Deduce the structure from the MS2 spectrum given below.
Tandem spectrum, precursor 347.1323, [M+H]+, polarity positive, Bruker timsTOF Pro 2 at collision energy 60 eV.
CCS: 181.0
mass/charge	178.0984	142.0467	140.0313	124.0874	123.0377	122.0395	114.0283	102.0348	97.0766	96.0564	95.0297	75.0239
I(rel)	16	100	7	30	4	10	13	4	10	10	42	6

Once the [M+H]+ adduct is accounted for, M = 347.1323 - 1.0073 = 346.1250 Da.
Elemental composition C17H16F2N4O2 (+2.6 ppm, RDBE 11), picked from 78 formulas within 10 ppm.
Top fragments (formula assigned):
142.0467 C7H6F2N+, loss of C10H11N3O2
124.0874 C6H10N3+, loss of C11H7F2NO2
122.0395 C7H5FN+, loss of C10H12FN3O2
97.0766 C5H9N2+, loss of C12H8F2N2O2
95.0297 C6H4F+, loss of C11H13FN4O2
Substructure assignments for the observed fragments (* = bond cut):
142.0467 *CN(*)c1ccc(F)cc1F
124.0874 *N1CCCc2n[nH]cc21
97.0766 *CCc1n[nH]cc1*
Identified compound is 1-(2,4-difluorophenyl)-4-{2H,4H,5H,6H,7H-pyrazolo[4,3-b]pyridine-4-carbonyl}pyrrolidin-2-one; C17H16F2N4O2; O=C1CC(C(=O)N2CCCc3n[nH]cc32)CN1c1ccc(F)cc1F
